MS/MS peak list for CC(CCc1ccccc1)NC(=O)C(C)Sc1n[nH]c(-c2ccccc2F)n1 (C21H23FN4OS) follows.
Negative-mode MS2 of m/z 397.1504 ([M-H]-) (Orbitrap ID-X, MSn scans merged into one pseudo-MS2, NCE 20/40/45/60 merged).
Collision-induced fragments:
[397.1503, 64] C21H22FN4OS-
[220.0351, 23] C10H7FN3S-
[194.0192, 532] C8H5FN3S-
[193.0115, 59]
[192.0287, 35]
[186.0471, 24]
[165.0053, 180]
[162.0472, 1000] C8H5FN3-
[144.9993, 26]
[134.0412, 116]
[134.0070, 92]
[114.0350, 88]
[95.0303, 41] C6H4F-
[81.9757, 30] C3NS-
[75.0240, 31] C6H3-
[70.9960, 26] C3H3S-
[66.0097, 191] C2N3-
[64.0192, 30] C4H2N-
[57.9756, 665]
[41.0144, 71]
